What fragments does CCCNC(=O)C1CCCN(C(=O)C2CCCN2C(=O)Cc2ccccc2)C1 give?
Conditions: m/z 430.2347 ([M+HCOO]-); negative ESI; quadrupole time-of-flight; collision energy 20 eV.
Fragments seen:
385.228	58
384.229	973	C22H30N3O3-
266.189	355	C14H24N3O2-
214.087	999	C13H12NO2-
169.134	136	C9H17N2O-
CCS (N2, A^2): 202.1
